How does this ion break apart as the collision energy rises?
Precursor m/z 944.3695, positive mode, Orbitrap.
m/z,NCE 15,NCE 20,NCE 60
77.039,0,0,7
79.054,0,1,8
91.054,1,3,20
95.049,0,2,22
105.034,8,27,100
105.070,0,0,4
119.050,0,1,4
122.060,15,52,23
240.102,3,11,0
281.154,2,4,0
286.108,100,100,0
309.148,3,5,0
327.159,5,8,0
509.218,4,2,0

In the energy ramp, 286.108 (C16H16NO4+) starts as the base peak and 105.034 (C7H5O+) ends as it.
- Precursor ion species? [M+H]+
- Fragment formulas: 286.108 C16H16NO4+; 240.102 C15H14NO2+; 122.060 C7H8NO+; 105.034 C7H5O+; 95.049 C6H7O+; 91.054 C7H7+
- Molecular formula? C50H57NO17
- Compound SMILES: CC(=O)OC12COC1CC(OC1OCC(O)C(O)C1O)C1(C)C(=O)C(O)C3=C(C)C(OC(=O)C(O)C(NC(=O)c4ccccc4)c4ccccc4)CC(O)(C(OC(=O)c4ccccc4)C21)C3(C)C
- Compound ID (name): 10-Deacetyl-7-xylosyl Paclitaxel
- Predominant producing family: Taxaceae
